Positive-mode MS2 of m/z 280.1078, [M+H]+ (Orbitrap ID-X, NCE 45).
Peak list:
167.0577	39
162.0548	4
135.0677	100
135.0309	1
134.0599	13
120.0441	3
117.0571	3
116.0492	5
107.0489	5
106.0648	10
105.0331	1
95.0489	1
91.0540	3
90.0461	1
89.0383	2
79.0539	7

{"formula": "C16H13N3O2", "smiles": "O=c1cc(-c2nc(-c3ccccc3)no2)cc(C2CC2)[nH]1"}
